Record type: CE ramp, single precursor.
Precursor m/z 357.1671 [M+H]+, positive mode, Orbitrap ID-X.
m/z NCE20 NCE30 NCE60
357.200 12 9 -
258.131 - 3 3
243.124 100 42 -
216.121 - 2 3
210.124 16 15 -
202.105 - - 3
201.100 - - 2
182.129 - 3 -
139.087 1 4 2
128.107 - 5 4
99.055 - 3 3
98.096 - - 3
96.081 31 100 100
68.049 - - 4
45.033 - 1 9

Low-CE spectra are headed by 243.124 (C13H15N4O+); high-CE spectra are headed by 96.081 (C6H10N+).
Q: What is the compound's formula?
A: C17H20N6O3
Q: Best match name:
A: 2-[5-({2-[3-(METHOXYMETHYL)-1,2,4-OXADIAZOL-5-YL]PIPERIDIN-1-YL}METHYL)-1,2,4-OXADIAZOL-3-YL]PYRIDINE
Q: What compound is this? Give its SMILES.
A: COCc1noc(C2CCCCN2Cc2nc(-c3ccccn3)no2)n1
